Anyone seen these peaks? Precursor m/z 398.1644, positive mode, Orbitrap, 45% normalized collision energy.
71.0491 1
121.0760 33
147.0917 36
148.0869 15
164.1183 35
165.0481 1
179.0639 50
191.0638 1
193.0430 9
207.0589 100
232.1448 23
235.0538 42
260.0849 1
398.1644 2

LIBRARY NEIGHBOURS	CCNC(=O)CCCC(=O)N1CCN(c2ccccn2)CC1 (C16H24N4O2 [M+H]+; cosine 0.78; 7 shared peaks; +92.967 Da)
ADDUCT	[M+H]+
NEUTRAL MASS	397.1572
CANDIDATE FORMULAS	C20H23N5O2S (-0.3 ppm), C19H25ClFN3O3 (+0.7 ppm), C16H26ClF2N3O4 (-2.2 ppm), C14H29Cl2N7S (-2.8 ppm); 52 CHNOPSFCl formulas within 5 ppm
FORMULA	C20H23N5O2S
PRECURSOR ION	C20H24N5O2S+
FRAGMENTS	235.0538 C11H11N2O2S+, 207.0589 C10H11N2OS+, 179.0639 C9H11N2S+
SMILES	O=C(CCCN1C(=O)CSc2ncccc21)N1CCN(c2ccccn2)CC1
NAME	1-{4-OXO-4-[4-(PYRIDIN-2-YL)PIPERAZIN-1-YL]BUTYL}-1H,2H,3H-PYRIDO[2,3-B][1,4]THIAZIN-2-ONE
